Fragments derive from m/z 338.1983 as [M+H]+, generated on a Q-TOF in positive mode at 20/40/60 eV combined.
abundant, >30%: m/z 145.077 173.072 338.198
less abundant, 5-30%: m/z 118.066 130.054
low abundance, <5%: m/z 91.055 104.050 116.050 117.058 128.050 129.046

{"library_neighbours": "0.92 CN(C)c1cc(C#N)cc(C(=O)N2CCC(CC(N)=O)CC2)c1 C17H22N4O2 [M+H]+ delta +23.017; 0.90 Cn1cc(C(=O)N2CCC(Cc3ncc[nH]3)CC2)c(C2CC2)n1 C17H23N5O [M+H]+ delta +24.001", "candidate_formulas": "C16H24FN5O2 (-1.1 ppm), C19H23N5O (+2.3 ppm), C18H27NO5 (+6.2 ppm), C16H27N5OS (-7.7 ppm), C16H33ClNO2P (-8.1 ppm); 22 CHNOPSFCl formulas within 10 ppm", "formula": "C19H23N5O", "fragments": "173.072 C10H9N2O+; 145.077 C9H9N2+; 130.054 C8H6N2+; 118.066 C8H8N+; 104.050 C7H6N+", "groups": "amide; aniline nitrogen; nitrile; benzene ring; piperidine; imidazole", "smiles": "CN(C)c1cc(C#N)cc(C(=O)N2CCC(Cc3ncc[nH]3)CC2)c1", "name": "3-(dimethylamino)-5-{4-[(1H-imidazol-2-yl)methyl]piperidine-1-carbonyl}benzonitrile"}
